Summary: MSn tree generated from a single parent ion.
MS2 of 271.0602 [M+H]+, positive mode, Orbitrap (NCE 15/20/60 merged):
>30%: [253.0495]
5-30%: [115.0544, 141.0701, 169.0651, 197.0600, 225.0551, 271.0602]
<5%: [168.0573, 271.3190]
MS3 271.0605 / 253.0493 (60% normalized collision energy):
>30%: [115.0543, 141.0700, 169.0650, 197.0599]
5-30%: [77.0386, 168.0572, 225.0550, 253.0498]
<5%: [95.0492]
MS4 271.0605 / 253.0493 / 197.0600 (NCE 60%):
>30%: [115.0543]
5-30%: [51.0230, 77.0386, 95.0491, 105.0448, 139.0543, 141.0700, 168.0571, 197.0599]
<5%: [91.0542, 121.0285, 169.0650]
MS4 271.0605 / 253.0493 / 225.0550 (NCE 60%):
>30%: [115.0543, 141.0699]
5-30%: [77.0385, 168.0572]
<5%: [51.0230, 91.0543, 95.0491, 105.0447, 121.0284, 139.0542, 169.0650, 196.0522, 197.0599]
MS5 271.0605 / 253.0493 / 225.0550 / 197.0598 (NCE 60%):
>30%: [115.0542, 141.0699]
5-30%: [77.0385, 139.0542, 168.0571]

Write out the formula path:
C15H11O5+, minus H2O gives C15H9O4+, minus C2O2 gives C13H9O2+
C15H11O5+, minus H2O gives C15H9O4+, minus CO gives C14H9O3+, minus CO gives C13H9O2+
- What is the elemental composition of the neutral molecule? C15H10O5
- Predicted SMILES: Cc1cc(O)c2c(=O)c3c(O)cccc3c(=O)oc2c1
- Proper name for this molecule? Alternaphenol B
